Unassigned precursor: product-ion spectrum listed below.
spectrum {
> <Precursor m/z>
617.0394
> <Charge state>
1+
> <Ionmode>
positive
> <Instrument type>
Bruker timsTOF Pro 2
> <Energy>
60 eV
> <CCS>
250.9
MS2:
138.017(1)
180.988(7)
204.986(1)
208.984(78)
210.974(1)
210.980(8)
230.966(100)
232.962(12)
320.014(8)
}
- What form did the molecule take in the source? [2M+Na]+
- What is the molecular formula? C11H11N3O3S2
- Proposed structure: CCOC(=O)NC(=O)CSc1ncnc2ccsc12
- Name: ethyl N-(2-{thieno[3,2-d]pyrimidin-4-ylsulfanyl}acetyl)carbamate
